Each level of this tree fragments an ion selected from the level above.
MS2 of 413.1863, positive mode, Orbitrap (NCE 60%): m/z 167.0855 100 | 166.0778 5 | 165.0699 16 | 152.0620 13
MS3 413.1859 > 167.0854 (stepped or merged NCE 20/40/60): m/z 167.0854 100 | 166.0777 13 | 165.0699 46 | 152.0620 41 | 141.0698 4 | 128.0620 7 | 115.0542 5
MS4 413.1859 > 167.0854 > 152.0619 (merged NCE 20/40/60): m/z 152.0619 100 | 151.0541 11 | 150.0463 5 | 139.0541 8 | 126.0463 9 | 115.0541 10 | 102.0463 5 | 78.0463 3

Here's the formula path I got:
C26H25N2O3+ -(C13H14N2O3)-> C13H11+ -(CH3)-> C12H8+
ADDUCT	[M+H]+
FORMULA	C26H24N2O3
SMILES	O=C1OC2(CCN(C(=O)NC(c3ccccc3)c3ccccc3)CC2)c2ccccc21
